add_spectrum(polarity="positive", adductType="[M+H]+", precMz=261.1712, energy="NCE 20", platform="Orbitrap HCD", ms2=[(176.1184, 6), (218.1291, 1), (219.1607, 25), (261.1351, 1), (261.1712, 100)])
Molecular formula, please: C14H20N4O. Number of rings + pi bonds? 7. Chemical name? 1-[4-(5,6,7,8-tetrahydroquinazolin-2-yl)piperazin-1-yl]ethan-1-one. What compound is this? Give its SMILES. CC(=O)N1CCN(c2ncc3c(n2)CCCC3)CC1.
